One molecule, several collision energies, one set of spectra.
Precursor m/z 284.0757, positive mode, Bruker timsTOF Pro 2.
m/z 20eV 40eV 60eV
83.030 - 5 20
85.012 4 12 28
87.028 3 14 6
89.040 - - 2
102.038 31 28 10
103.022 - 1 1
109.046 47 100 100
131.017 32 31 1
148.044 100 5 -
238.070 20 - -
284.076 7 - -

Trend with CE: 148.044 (C5H10NO2S+) dominant early, 109.046 (C7H6F+) dominant late.
ADDUCT: [M+H]+
FORMULA: C13H14FNO3S
NAME: 3-[2-(4-fluorophenyl)acetamido]thiolane-3-carboxylic acid
SMILES: O=C(Cc1ccc(F)cc1)NC1(C(=O)O)CCSC1
